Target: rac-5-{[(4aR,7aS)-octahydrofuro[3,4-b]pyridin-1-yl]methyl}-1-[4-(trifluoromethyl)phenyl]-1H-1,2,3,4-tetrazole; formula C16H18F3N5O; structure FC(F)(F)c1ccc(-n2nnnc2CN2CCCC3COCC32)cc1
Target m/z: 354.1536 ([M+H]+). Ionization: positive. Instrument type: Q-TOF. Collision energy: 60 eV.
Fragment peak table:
82.066 86
84.082 115
96.081 132
110.097 168
111.105 112
112.113 81
122.097 65
140.108 999
CCS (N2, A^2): 184.0
